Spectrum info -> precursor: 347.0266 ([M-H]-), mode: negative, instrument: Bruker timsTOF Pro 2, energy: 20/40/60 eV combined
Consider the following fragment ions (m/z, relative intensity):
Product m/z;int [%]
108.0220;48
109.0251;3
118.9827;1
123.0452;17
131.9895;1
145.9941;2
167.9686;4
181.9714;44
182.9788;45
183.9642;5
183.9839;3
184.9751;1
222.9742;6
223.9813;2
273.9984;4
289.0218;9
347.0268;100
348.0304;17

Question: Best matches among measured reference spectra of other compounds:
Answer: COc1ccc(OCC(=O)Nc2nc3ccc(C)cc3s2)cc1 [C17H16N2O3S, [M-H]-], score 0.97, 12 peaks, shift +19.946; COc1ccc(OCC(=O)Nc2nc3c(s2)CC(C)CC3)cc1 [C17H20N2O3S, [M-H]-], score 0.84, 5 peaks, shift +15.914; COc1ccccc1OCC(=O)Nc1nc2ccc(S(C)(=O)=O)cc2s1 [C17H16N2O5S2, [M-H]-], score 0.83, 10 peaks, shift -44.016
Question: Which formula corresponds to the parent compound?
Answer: C16H13ClN2O3S
Question: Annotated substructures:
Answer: amide; methoxy; benzene ring; thiazole; aryl chloride
Question: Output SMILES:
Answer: COc1ccccc1OCC(=O)Nc1nc2ccc(Cl)cc2s1
